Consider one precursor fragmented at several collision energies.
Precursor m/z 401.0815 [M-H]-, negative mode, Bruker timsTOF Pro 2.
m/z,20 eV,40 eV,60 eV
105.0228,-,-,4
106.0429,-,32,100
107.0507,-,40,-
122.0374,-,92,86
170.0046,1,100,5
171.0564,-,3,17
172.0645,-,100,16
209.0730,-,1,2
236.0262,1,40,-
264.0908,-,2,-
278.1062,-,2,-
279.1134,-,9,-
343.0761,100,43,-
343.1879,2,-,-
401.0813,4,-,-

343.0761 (C17H15N2O4S-) dominates at low energy and 106.0429 (C7H6O-) at high energy.
1. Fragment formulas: 343.0761 C17H15N2O4S-, 171.0564 C10H7N2O-, 170.0046 C7H6O3S-, 122.0374 C7H6O2-, 107.0507 C7H7O-, 106.0429 C7H6O-
2. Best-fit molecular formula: C19H18N2O6S
3. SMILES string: C(Oc1ccc(S(=O)(=O)Nc2ccc3oc(C4CC4)nc3c2)cc1C)C(=O)O
